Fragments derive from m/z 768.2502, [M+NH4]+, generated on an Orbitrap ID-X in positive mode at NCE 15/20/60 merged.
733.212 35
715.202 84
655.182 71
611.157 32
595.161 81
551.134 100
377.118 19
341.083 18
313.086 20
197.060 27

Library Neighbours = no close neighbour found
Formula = C38H38O16
Precursor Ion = C38H42NO16+
Np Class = Polyketides / Polycyclic aromatic polyketides / Angucyclines
Smiles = CC(=O)OC(C)C1C(C)(O)CC(=O)C23OC12C(=O)c1ccc(-c2ccc4c(c2O)C(O)C25OC2(C4=O)C(C(C)OC(C)=O)C(C)(O)CC5=O)c(O)c1C3O
Name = Julichrome Q3-3
Reported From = Streptomyces afghaniensis
